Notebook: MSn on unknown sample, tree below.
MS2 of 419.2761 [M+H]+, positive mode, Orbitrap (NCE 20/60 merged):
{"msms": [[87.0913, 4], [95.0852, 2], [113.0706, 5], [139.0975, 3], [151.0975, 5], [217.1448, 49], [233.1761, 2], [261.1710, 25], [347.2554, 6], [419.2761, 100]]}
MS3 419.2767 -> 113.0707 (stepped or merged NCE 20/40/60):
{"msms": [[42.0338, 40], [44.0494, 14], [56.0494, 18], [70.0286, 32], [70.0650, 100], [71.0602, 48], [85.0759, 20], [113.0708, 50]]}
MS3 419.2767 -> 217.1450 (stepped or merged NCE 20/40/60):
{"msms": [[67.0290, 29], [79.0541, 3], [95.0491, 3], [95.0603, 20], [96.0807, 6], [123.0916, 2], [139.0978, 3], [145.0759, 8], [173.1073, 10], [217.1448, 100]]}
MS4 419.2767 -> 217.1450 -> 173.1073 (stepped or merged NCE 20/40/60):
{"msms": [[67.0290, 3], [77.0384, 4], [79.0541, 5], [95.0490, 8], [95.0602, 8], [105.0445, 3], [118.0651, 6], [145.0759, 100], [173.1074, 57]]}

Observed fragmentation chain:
C21H35N6O3+ -(C16H26N4O2)-> C5H9N2O+
C21H35N6O3+ -(C9H18N2O3)-> C12H17N4+ -(CH4N2)-> C11H13N2+
What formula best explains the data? C21H34N6O3
Propose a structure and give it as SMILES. CCNc1cc(N2CCCC(CCC(=O)N3CCN(C(=O)OCC)CC3)C2)ncn1
